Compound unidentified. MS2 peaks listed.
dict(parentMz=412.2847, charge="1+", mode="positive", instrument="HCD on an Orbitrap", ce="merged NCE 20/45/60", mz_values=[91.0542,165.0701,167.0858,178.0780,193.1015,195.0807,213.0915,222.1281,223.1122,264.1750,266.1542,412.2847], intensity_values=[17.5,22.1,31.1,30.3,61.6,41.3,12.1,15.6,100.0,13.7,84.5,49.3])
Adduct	[M+H]+
Neutral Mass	411.2773
Precursor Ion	C26H38NO3+
Fragments	266.1542 C18H20NO+, 223.1122 C16H15O+, 195.0807 C14H11O+, 193.1015 C15H13+, 167.0858 C13H11+
Diagnostic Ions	91.0542 = benzyl/tropylium
Formula	C26H37NO3
Rdbe	9
Class	Benzenoids > Benzene and substituted derivatives > Diphenylmethanes
Groups	ester, alcohol, tertiary amine, benzene ring
Name	Fesoterodine
Smiles	CC(C)C(=O)Oc1ccc(CO)cc1C(CCN(C(C)C)C(C)C)c1ccccc1
